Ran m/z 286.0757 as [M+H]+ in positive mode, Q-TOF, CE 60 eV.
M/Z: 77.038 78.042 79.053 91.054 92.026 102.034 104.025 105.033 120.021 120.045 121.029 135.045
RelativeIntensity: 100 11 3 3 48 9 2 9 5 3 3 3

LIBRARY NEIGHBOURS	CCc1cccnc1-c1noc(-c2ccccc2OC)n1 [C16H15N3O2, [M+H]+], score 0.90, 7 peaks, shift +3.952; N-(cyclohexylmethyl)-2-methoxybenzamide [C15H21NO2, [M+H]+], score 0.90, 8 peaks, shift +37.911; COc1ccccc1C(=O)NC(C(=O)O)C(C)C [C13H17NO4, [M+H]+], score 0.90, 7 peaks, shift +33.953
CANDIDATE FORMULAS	C9H14ClF2N3O3 (-2.6 ppm), C12H15NO5S (+4.7 ppm), C11H16N3O2PS (-5.8 ppm); 34 CHNOPSFCl formulas within 10 ppm
FORMULA	C12H15NO5S
DIAGNOSTIC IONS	105.033 = benzoyl, 77.038 = phenyl
SMILES	COC(=O)c1ccccc1S(=O)(=O)N1CCOCC1
